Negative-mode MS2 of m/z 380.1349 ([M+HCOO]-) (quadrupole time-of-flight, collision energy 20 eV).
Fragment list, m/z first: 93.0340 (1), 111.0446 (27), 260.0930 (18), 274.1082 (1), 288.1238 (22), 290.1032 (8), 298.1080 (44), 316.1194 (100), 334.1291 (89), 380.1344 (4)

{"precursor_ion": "C18H22NO8-", "formula": "C17H21NO6", "name": "(3R,4S,5R)-3,4,5-trihydroxy-N-[(4S)-6-methoxy-3,4-dihydro-2H-1-benzopyran-4-yl]cyclohex-1-ene-1-carboxamide", "smiles": "OC1C=C(C(=O)NC2CCOc3ccc(OC)cc32)CC(O)C1O"}
